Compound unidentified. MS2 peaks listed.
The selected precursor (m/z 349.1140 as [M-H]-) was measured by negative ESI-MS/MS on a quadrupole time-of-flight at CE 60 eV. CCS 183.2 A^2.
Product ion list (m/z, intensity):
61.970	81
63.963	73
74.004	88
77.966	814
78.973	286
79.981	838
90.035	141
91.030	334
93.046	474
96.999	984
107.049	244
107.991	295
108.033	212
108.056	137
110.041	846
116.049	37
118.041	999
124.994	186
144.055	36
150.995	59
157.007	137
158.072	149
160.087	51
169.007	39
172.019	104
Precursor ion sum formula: C16H18FN4O2S-. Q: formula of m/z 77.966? NO2S-. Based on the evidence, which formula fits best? C16H19FN4O2S. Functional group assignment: aniline nitrogen; sulfonamide; benzene ring; pyridine; pyrrolidine; aryl fluoride. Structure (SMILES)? NS(=O)(=O)c1cccnc1NCC1CCN(c2ccccc2F)C1. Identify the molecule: 2-({[1-(2-fluorophenyl)pyrrolidin-3-yl]methyl}amino)pyridine-3-sulfonamide.
